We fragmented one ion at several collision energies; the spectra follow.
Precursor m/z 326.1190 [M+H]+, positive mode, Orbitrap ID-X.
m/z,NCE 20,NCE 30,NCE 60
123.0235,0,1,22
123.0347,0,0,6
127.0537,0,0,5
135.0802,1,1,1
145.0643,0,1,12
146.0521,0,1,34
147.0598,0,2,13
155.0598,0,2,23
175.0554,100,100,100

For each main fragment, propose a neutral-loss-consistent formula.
175.0554 C11H8FO+, 147.0598 C10H8F+, 146.0521 C10H7F+, 145.0643 C10H9O+
Deduce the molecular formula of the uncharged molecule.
C19H16FNO3
Write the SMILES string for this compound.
O=C(O)c1ccc(CNCc2ccc(-c3ccccc3F)o2)cc1
